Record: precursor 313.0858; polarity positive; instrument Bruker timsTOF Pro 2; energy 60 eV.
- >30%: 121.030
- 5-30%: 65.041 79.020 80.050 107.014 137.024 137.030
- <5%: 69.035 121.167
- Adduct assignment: [M+H]+
- Empirical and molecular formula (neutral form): C13H16N2O5S
- Calculated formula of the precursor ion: C13H17N2O5S+
- Label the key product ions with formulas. 137.030 C7H7NS+, 121.030 C7H5O2+, 107.014 C6H3O2+
- Notes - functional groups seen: lactam; sulfonamide; benzene ring
- Structure, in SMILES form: CC1NC(=O)CCC1NS(=O)(=O)c1ccc2c(c1)OCO2
